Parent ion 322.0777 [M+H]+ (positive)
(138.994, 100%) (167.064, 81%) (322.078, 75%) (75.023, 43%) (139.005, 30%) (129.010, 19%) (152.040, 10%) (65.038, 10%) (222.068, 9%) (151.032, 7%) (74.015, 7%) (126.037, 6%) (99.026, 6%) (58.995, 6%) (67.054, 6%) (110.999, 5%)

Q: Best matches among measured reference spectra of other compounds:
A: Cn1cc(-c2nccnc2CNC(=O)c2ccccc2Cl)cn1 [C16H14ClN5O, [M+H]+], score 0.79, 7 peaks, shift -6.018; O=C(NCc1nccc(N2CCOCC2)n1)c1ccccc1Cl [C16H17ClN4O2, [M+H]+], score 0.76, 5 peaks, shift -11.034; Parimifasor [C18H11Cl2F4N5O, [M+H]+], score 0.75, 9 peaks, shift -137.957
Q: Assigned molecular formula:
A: C15H16ClN3OS
Q: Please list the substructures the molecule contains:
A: amide, benzene ring, piperidine, aryl chloride
Q: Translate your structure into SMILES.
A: Cc1nnc(C2CCCN(C(=O)c3ccc(Cl)cc3)C2)s1
Q: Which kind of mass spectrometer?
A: Orbitrap ID-X, MSn scans merged into one pseudo-MS2
Q: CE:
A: merged NCE 20/30/40/60
